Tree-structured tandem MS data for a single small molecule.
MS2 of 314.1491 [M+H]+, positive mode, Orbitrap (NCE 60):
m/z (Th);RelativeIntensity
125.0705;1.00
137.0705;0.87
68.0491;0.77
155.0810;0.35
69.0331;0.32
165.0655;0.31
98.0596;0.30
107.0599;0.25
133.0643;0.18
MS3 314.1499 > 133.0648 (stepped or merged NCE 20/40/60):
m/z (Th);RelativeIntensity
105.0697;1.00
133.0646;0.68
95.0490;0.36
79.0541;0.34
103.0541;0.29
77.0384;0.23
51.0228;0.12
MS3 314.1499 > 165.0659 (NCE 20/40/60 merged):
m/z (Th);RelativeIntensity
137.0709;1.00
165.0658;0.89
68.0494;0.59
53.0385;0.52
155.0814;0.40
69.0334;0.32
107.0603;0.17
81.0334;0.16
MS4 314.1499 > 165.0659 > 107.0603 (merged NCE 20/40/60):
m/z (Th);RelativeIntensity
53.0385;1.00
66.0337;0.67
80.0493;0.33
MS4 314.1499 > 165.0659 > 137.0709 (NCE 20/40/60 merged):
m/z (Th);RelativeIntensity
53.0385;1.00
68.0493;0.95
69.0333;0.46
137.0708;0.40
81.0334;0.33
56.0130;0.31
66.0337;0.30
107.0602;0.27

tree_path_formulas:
C17H20N3O3+ -(C8H11N3O2)-> C9H9O+
C17H20N3O3+ -(C9H11NO)-> C8H9N2O2+ -(C2H2O2)-> C6H7N2+
C17H20N3O3+ -(C9H11NO)-> C8H9N2O2+ -(CO)-> C7H9N2O+
1. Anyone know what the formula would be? C17H19N3O3
2. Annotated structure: O1CC(CNC(=O)Cn2cnc(C)c(C)c2=O)c2ccccc21
